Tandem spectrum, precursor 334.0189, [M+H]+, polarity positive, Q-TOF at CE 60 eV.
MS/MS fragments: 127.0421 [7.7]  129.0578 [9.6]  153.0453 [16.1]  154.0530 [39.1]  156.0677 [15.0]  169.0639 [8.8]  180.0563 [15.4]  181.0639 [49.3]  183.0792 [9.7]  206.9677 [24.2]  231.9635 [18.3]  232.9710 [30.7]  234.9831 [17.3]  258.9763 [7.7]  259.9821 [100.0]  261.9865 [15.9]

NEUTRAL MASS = 333.0113
PRECURSOR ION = C14H13BrN3O2+
FRAGMENTS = 259.9821 C11H7BrN3+; 232.9710 C10H6BrN2+; 154.0530 C10H6N2+
NEUTRAL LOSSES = C3H6O2 (C3H6O2 (methyl acetate or propionic acid)) to 259.9821
FORMULA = C14H12BrN3O2
RDBE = 10
GROUPS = alcohol; aniline nitrogen; nitrile; benzene ring; pyridine; pyrrolidine; aryl bromide
SMILES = N#Cc1cnc2c(Br)cccc2c1N1CC(O)C(O)C1
